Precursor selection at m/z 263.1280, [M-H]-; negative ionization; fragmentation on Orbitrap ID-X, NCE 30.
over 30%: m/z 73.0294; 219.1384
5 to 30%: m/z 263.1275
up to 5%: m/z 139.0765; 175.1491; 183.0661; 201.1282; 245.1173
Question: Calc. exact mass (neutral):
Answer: 264.1362
Question: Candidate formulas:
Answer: C10H21ClN4O2 (-0.1 ppm), C9H21N4O3P (+0.6 ppm), C16H21FS (+1.8 ppm), C8H17FN6O3 (+2.5 ppm), C15H20O4 (-3.3 ppm); 6 CHNOPSFCl formulas within 5 ppm
Question: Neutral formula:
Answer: C15H20O4
Question: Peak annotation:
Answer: 245.1173 C15H17O3-, 219.1384 C14H19O2-, 73.0294 C3H5O2-
Question: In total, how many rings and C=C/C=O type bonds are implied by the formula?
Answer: 6
Question: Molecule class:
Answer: Prenol lipids / Terpene lactones
Question: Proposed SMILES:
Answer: CC1=CC2OC(=O)C(C)C2CCC(C(=O)O)=CCC1
